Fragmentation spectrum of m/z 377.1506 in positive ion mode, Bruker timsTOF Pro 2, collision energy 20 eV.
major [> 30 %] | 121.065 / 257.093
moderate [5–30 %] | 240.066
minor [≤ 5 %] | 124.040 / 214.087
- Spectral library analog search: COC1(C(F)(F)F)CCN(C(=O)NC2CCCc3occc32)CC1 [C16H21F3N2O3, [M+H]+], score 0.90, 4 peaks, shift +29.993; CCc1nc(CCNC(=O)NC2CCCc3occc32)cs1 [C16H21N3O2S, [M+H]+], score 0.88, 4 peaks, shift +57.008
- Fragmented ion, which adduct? [M+H]+
- Formula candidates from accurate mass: C22H20N2O4 (+2.7 ppm), C14H27F3N2O2S2 (-8.7 ppm), C11H21F4N6O2P (+8.9 ppm); 111 CHNOPSFCl formulas within 10 ppm
- What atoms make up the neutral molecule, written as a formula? C22H20N2O4
- Parent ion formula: C22H21N2O4+
- Report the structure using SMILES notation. O=C(NC1CCCc2occc21)c1occc1CN1C(=O)Cc2ccccc21
